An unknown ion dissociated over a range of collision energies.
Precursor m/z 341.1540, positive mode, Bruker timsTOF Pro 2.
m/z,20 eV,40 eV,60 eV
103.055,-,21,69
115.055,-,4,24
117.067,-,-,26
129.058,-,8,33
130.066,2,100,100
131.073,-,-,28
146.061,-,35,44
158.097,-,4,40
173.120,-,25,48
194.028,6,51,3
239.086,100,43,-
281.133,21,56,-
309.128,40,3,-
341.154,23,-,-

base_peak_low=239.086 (C11H15N2O2S+); base_peak_high=130.066 (C9H8N+)
1. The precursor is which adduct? [M+H]+
2. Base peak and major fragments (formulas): 309.128 C15H21N2O3S+; 281.133 C14H21N2O2S+; 239.086 C11H15N2O2S+; 194.028 C9H8NO2S+; 173.120 C12H15N+; 158.097 C11H12N+; 131.073 C9H9N+; 130.066 C9H8N+
3. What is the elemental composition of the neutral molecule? C16H24N2O4S
4. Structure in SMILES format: COC(C)(C)C(=O)N1CCc2c(cccc2S(=O)(=O)N(C)C)C1
